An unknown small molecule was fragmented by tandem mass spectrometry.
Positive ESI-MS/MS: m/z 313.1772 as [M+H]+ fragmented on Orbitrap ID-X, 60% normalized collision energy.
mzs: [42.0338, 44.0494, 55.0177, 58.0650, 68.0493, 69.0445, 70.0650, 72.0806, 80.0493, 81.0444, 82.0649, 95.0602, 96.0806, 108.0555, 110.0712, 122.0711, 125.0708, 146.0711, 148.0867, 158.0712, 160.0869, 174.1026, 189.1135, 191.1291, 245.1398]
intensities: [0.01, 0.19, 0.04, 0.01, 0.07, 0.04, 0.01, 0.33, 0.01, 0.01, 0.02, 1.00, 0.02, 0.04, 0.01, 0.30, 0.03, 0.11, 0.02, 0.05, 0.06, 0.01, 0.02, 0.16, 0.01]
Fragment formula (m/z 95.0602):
C5H7N2+
Elemental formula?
C16H20N6O
Unsaturation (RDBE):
10
What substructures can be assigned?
amide; pyrrolidine; pyrazole; pyrimidine
Suggested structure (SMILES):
CC(C(=O)N1CC2CN(c3ncccn3)CC2C1)n1cccn1
Molecule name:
2-(1H-pyrazol-1-yl)-1-[5-(pyrimidin-2-yl)-octahydropyrrolo[3,4-c]pyrrol-2-yl]propan-1-one
